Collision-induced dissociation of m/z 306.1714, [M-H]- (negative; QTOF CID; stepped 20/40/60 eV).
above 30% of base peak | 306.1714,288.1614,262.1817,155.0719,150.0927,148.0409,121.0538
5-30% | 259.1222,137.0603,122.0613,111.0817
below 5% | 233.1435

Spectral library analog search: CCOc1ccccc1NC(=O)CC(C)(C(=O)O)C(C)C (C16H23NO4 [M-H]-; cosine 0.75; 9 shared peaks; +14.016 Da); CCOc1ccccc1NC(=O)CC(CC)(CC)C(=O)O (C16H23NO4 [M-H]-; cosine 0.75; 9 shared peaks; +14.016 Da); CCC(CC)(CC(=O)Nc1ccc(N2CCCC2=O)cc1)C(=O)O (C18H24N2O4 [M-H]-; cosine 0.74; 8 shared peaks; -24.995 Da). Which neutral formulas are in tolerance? C17H25NO4 (+1.0 ppm), C10H22FN7O3 (+6.1 ppm), C13H21N7O2 (+9.8 ppm); 16 CHNOPSFCl formulas within 10 ppm. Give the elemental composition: C17H25NO4. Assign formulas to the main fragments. 288.1614 C17H22NO3-, 262.1817 C16H24NO2-, 155.0719 C8H11O3-, 150.0927 C9H12NO-, 148.0409 C8H6NO2-. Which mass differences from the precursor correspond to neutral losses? H2O (water) to 288.1614; CO2 (carbon dioxide) to 262.1817. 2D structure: O=C(CC(CC)(CC)C(=O)O)Nc1ccc(C)c(OCC)c1.
